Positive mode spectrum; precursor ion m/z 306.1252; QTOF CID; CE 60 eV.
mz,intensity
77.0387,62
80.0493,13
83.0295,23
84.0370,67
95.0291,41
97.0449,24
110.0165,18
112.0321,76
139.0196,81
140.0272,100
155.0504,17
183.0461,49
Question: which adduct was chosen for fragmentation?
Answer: [M+H]+
Question: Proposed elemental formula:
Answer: C15H16FN3O3
Question: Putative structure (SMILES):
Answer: COc1cc(F)c(C(=O)N2CCc3[nH]ncc3C2)cc1OC
